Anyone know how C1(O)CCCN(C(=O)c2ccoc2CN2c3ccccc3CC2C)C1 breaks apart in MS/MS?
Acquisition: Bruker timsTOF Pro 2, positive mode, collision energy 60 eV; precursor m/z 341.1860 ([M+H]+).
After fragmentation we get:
81.0346 (52, C5H5O+), 109.0293 (999, C6H5O2+), 117.0586 (34, C8H7N+), 118.0659 (173, C8H8N+), 125.0244 (33), 132.0817 (35, C9H10N+), 143.0749 (23, C10H9N+), 168.0818 (26, C12H10N+), 199.0643 (51, C12H9NO2+), 208.0762 (22, C14H10NO+), 224.0726 (28, C14H10NO2+), 225.0790 (23, C14H11NO2+)
CCS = 179.4
